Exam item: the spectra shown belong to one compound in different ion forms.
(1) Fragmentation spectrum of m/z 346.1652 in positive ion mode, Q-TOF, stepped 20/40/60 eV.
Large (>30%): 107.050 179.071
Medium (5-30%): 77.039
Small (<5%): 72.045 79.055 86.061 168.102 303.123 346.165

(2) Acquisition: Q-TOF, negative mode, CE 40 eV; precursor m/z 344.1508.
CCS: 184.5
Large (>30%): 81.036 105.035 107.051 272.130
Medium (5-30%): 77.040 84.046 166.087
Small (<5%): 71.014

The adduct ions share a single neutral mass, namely 345.1579 from 346.1652 as [M+H]+; 345.1581 from 344.1508 as [M-H]-.
FORMULA	C19H23NO5
FRAGMENTS	from the [M-H]- precursor, 272.130 C16H18NO3-, 107.051 C7H7O-, 105.035 C7H5O-, 81.036 C5H5O-, 77.040 C6H5-
SMILES	Cc1ccc(C2COCCN2Cc2ccc(OC(C)C(=O)O)cc2)o1
